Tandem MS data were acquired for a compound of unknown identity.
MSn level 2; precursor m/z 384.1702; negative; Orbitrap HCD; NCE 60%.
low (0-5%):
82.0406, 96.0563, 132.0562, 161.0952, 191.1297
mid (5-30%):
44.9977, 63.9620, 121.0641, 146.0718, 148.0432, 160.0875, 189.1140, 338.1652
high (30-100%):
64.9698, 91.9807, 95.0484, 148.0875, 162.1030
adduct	[M+HCOO]-
formula	C15H25N5O2S
smiles	c1(C2CN(S(=O)(=O)N3CCCCC3)CC2C2CC2)n[nH]c(C)n1
